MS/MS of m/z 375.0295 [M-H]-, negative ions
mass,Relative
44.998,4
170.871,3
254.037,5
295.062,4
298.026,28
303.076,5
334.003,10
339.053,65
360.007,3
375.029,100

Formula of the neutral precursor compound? C18H14Cl2N2O3. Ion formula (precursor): C18H13Cl2N2O3-. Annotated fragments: 360.007 C17H10Cl2N2O3-; 339.053 C18H12ClN2O3-; 303.076 C18H11N2O3-; 295.062 C17H12ClN2O-; 44.998 CHO2-. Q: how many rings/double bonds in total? 12. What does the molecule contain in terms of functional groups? carboxylic acid; aniline nitrogen; benzene ring; aryl chloride. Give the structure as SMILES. O=C(O)c1ccccc1Nc1c(Cl)cc(-c2c(C)noc2C)cc1Cl. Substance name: FB23. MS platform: Orbitrap ID-X. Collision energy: NCE 20%.
